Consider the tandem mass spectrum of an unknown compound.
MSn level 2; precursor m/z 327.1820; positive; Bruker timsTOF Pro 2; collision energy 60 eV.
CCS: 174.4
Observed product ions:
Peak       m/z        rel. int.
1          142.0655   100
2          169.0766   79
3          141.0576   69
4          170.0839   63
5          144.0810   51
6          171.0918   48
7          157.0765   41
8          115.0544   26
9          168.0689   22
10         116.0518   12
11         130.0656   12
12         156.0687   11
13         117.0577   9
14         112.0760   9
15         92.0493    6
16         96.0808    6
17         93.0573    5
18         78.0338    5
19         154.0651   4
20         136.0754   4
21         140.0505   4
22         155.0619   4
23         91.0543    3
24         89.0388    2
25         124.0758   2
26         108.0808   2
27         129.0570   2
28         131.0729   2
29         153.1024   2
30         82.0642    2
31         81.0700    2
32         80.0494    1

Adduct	[M+H]+
Precursor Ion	C18H23N4O2+
Formula	C18H22N4O2
Smiles	NC(=O)CC1(O)CCCN(Cc2ccc(-c3ccccn3)nc2)C1
